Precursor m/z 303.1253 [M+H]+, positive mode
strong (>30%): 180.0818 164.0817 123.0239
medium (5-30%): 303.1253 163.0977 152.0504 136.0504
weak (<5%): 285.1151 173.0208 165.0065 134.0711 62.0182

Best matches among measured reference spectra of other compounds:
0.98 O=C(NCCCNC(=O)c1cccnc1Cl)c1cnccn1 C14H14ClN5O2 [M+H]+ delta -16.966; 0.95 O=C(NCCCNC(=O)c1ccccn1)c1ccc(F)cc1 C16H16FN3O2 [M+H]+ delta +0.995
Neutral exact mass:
302.1179
Assigned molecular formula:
C15H15FN4O2
Fragment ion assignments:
180.0818 C10H11FNO+, 164.0817 C8H10N3O+, 163.0977 C8H11N4+, 152.0504 C8H7FNO+, 136.0504 C6H6N3O+, 123.0239 C7H4FO+
In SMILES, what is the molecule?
C(=O)(NCCCNC(=O)c1cnccn1)c1ccccc1F
Instrument:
Orbitrap ID-X
CE:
30% (normalized)
